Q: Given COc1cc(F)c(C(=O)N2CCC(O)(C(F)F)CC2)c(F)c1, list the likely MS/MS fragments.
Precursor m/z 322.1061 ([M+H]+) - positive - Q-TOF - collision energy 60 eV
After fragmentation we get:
S, 30-100%	171.026 [C8H5F2O2+]	128.007 [C6H2F2O+]
M, 5-30%	95.029 [C6H4F+]	115.036 [C6H5F2+]	156.002 [C7H2F2O2+]	100.012 [C5H2F2+]	113.020 [C6H3F2+]	143.031 [C7H5F2O+]
W, 0-5%	75.023	114.028 [C6H4F2+]	99.005
Ion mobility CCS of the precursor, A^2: 165.2
